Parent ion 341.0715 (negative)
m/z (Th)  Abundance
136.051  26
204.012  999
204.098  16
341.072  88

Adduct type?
[M-H]-
Which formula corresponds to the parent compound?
C16H14N4O3S
Peak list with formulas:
204.012 C10H6NO2S-
Annotation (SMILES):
CCn1cc(NC(=O)c2cnc(-c3ccc4c(c3)OCO4)s2)cn1
MS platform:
Bruker timsTOF Pro 2
Collision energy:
20 eV
CCS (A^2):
187.8
